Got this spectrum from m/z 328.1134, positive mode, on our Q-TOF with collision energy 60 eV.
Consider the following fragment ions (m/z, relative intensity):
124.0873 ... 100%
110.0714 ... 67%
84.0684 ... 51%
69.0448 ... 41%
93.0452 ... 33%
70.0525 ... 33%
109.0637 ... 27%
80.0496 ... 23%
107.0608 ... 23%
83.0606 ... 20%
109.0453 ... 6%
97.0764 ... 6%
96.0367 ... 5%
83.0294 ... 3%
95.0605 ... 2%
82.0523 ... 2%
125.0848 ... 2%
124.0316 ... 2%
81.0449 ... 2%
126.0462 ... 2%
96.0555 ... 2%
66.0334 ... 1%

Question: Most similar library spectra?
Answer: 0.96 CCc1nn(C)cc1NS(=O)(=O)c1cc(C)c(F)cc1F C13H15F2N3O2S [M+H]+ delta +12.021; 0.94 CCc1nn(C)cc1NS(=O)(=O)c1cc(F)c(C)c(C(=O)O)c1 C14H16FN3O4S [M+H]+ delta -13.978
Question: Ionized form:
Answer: [M+H]+
Question: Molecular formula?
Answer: C14H18FN3O3S
Question: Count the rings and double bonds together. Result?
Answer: 7
Question: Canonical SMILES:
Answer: CCc1nn(C)cc1NS(=O)(=O)c1ccc(OC)c(F)c1C
